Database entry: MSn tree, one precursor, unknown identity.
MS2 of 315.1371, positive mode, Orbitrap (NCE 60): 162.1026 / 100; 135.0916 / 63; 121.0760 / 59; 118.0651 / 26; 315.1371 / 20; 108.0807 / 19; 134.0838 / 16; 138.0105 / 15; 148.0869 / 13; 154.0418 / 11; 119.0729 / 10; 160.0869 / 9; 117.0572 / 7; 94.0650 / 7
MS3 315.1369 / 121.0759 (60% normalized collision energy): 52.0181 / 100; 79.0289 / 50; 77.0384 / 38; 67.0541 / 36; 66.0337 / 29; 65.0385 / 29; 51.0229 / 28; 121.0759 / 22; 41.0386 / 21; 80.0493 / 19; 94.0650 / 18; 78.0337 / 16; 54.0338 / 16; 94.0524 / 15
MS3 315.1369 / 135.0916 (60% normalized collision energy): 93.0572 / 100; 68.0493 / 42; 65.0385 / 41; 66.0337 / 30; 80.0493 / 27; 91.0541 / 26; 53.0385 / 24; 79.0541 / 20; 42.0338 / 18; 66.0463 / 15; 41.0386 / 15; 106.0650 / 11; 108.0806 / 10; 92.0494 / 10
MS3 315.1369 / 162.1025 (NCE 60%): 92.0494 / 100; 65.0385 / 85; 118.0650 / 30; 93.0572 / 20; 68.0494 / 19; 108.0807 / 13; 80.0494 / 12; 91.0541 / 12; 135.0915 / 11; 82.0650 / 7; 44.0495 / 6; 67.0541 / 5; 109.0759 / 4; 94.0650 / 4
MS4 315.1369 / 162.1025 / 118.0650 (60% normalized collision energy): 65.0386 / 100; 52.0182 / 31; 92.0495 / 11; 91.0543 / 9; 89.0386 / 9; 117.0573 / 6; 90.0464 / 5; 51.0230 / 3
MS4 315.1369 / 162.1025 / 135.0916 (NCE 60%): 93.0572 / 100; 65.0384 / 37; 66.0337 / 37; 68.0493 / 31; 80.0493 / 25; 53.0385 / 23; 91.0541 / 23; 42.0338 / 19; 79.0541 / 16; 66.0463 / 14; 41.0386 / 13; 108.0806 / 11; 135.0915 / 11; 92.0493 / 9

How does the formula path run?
C17H20ClN4+, minus C10H11ClN2 gives C7H9N2+
C17H20ClN4+, minus C8H8ClN gives C9H12N3+, minus CH4N2 gives C8H8N+
C17H20ClN4+, minus C8H8ClN gives C9H12N3+, minus CHN gives C8H11N2+
adduct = [M+H]+
formula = C17H19ClN4
name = 4-[4-(2-chlorophenyl)piperazin-1-yl]-6-cyclopropylpyrimidine
smiles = Clc1ccccc1N1CCN(c2cc(C3CC3)ncn2)CC1
